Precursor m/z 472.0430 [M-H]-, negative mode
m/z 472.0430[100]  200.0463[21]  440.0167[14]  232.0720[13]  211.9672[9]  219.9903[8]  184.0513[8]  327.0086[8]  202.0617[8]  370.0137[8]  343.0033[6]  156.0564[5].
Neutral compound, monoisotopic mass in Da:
473.0521
Determine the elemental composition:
C20H16Cl2F3N3O3
Determine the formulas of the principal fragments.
440.0167 C19H11Cl2F3N3O2-; 211.9672 C9H4Cl2NO-; 200.0463 C10H6N3O2-
Compound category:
Benzene and substituted derivatives / Benzoic acids and derivatives
Top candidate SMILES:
O1N=C(c2ccc(C(=O)NC=NOC)c(C)c2)CC1(c1cc(Cl)cc(Cl)c1)C(F)(F)F
Molecule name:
Fluxametamide
Instrument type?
Orbitrap ID-X
Energy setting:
NCE 20/30/60 merged
